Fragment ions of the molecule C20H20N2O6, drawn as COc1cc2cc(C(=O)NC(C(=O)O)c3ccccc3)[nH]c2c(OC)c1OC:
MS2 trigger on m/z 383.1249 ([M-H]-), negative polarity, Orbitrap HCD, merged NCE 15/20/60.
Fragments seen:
strong (>30%): 266.068 324.109 [C18H16N2O4-] 339.133 [C19H19N2O4-]
medium (5-30%): 133.016 161.011 176.034 [C9H6NO3-] 238.073 309.086 [C17H13N2O4-]
